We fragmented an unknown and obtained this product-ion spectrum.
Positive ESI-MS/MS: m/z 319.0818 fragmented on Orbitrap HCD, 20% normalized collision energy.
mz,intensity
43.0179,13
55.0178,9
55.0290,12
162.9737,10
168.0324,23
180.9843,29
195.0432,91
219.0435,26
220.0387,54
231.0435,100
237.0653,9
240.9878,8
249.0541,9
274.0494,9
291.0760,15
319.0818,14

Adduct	[M+H]+
Formula	C12H11ClN8O
Smiles	O=C(CCn1cnnn1)Nc1cc(Cl)ccc1-n1cncn1
